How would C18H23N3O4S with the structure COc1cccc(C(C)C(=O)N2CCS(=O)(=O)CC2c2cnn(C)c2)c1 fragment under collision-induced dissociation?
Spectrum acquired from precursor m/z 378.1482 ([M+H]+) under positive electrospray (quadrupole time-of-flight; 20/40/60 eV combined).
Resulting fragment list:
77.0387	7
79.0544	10
83.0605	4
91.0547	3
103.0550	11
105.0706	32
109.0767	16
120.0578	7
134.0275	3
135.0813	100
216.0805	27
378.1489	77
Ion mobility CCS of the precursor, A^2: 192.2
